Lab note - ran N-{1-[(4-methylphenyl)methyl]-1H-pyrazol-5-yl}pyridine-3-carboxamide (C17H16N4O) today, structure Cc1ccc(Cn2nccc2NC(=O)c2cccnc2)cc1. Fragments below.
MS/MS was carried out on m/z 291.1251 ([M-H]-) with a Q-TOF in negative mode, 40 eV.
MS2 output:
mz,intensity,formula
185.0467,100,C9H5N4O-
108.0205,55,C4H2N3O-
78.0350,32,C5H4N-
212.0833,11,C12H10N3O-
291.1268,11,C17H15N4O-
146.0359,6,
210.0920,3,
107.0126,3,C4HN3O-
